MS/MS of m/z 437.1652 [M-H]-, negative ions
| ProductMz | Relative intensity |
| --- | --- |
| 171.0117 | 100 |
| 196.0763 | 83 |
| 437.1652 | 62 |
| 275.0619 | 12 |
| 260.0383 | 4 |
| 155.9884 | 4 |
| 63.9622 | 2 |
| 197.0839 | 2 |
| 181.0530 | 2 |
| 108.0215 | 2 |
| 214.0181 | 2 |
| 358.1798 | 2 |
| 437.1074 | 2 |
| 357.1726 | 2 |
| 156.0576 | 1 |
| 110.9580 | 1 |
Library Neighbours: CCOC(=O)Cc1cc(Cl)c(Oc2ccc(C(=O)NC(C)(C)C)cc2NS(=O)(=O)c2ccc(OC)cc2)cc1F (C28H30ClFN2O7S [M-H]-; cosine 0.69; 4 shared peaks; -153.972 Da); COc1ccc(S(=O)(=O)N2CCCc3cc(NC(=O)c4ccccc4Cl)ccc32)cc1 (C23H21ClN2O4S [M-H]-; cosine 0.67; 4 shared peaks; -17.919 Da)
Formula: C23H26N4O3S
Precursor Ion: C23H25N4O3S-
Fragments: 260.0383 C13H10NO3S-, 171.0117 C7H7O3S-
Smiles: COc1ccc(S(=O)(=O)Nc2ccc(CN3CCN(c4ccccn4)CC3)cc2)cc1
Instrument: Orbitrap ID-X
Collision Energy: merged NCE 20/60
